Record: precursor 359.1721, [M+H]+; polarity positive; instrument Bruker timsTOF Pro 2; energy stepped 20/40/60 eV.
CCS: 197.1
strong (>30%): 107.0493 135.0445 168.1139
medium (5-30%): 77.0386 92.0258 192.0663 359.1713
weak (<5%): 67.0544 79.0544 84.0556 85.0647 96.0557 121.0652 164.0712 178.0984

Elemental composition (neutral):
C18H22N4O4
Identify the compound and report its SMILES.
COc1cccc(C(=O)NCC(=O)Nc2cnn(CC3CCCO3)c2)c1
